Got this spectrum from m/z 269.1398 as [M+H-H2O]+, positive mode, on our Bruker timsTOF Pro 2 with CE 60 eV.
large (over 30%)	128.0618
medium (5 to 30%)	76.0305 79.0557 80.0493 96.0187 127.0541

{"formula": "C15H18N4O2", "fragments": "128.0618 C10H8+; 127.0541 C10H7+; 96.0187 C3H2N3O+; 79.0557 C6H7+; 76.0305 C6H4+", "smiles": "CCn1nncc1C(=O)NCC1(O)Cc2ccccc2C1"}
